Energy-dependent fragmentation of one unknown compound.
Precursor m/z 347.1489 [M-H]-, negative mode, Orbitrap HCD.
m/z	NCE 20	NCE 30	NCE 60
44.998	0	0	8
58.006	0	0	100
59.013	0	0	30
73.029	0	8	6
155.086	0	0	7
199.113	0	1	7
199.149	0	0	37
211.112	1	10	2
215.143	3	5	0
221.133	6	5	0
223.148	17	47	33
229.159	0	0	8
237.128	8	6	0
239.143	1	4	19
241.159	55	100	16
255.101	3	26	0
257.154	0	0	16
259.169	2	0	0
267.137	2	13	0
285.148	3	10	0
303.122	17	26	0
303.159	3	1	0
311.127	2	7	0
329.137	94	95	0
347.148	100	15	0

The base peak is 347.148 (C19H23O6-) when the collision energy is low and 58.006 (C2H2O2-) when it is high.
- Best-fit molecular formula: C19H24O6
- Name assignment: Gibberellin A54
- Canonical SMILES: C=C1CC23CC1CCC2C12OC(=O)C(C)(C(O)CC1O)C2C3C(=O)O
- Which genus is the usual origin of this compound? Gibberella
